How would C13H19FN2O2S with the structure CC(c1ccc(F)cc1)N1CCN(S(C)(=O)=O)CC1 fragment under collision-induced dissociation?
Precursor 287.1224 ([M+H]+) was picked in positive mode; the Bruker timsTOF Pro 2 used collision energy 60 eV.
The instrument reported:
m/e	relative abundance	Ion
77.0396	58
85.0769	7	C4H9N2+
95.0298	5	C6H4F+
97.0455	5	C6H6F+
102.0469	5	C8H6+
103.0547	100	C8H7+
121.0456	4	C8H6F+
123.0611	22	C8H8F+
CCS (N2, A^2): 160.8
